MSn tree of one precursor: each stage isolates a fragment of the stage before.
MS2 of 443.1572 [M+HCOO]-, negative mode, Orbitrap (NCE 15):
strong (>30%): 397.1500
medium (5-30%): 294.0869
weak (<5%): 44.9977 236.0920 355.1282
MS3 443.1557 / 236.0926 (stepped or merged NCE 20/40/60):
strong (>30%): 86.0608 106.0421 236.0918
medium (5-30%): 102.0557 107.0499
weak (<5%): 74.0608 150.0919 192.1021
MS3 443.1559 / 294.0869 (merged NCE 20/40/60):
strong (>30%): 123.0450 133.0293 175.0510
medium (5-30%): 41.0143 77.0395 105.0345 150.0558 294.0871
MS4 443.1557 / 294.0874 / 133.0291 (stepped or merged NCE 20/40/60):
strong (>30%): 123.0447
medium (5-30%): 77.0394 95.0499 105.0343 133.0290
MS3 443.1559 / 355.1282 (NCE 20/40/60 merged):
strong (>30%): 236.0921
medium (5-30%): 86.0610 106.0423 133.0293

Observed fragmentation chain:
C21H23N4O7-, minus C9H9N3O3 gives C12H14NO4-
C21H23N4O7-, minus C5H11NO4 gives C16H12N3O3-, minus C8H7N3O gives C8H5O2-
Question: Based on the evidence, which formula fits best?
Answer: C20H22N4O5
Question: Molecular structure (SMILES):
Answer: CN(C)C(=O)COC(=O)Cc1ccc(OC(=O)c2ccc(N=C(N)N)cc2)cc1
Question: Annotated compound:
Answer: Camostat Mesilate
